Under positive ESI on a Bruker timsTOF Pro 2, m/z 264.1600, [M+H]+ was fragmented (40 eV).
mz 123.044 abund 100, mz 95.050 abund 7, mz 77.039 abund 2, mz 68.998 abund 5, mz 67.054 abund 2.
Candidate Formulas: C12H22FNO4 (-2.1 ppm), C15H21NO3 (+2.2 ppm), C10H22ClN5O (+5.5 ppm), C13H18FN5 (-7.2 ppm), C8H18FN7O2 (+8.1 ppm); 8 CHNOPSFCl formulas within 10 ppm
Formula: C15H21NO3
Fragments: 123.044 C7H7O2+; 95.050 C6H7O+
Groups: amide; phenol; benzene ring
Smiles: O=C(CC1CCCCC1)NCc1cc(O)cc(O)c1
